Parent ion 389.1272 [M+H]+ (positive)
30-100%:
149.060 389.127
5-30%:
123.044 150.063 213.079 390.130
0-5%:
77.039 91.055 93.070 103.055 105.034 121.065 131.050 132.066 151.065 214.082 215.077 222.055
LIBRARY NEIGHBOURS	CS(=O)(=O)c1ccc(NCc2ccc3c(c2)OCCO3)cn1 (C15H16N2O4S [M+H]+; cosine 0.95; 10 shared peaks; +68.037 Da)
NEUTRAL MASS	388.1190
FORMULA	C20H21ClN2O4
FRAGMENTS	213.079 C10H14ClN2O+, 149.060 C9H9O2+, 123.044 C7H7O2+, 121.065 C8H9O+, 77.039 C6H5+
GROUPS	amide; aniline nitrogen; benzene ring; morpholine; aryl chloride
SMILES	O=C(Cc1ccc2c(c1)OCCO2)Nc1cc(Cl)ccc1N1CCOCC1
NAME	N-[5-chloro-2-(morpholin-4-yl)phenyl]-2-(2,3-dihydro-1,4-benzodioxin-6-yl)acetamide
INSTRUMENT	Bruker timsTOF Pro 2
COLLISION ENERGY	stepped 20/40/60 eV
CCS	191.1
